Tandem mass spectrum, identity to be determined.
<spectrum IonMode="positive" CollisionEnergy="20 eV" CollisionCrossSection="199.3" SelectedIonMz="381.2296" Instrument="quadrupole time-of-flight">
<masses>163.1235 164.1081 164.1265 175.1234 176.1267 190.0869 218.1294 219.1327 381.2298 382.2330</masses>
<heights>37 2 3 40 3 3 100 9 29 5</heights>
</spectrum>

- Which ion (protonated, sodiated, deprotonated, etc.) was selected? [M+H]+
- Deduce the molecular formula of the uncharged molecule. C22H28N4O2
- Identify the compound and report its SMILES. COC1(c2ccccc2)CN(C(=O)NCc2ccc(C)nc2N2CCCC2)C1
